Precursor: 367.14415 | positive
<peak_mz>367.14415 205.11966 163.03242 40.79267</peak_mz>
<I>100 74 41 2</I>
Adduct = [M+H]+
Neutral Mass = 366.1375
Candidate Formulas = C11H25F2N2O7P (+0.4 ppm), C17H18N8S (-1.7 ppm), C22H23O3P (-4.4 ppm); 50 CHNOPSFCl formulas within 5 ppm
Formula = C17H18N8S
Smiles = c1csc(-c2[nH]ncc2CN2CCN(c3cnn4cnnc4c3)CC2)c1
Name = 1-{[3-(THIOPHEN-2-YL)-1H-PYRAZOL-4-YL]METHYL}-4-{[1,2,4]TRIAZOLO[4,3-B]PYRIDAZIN-7-YL}PIPERAZINE
Instrument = Orbitrap ID-X
Collision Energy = 20% (normalized)
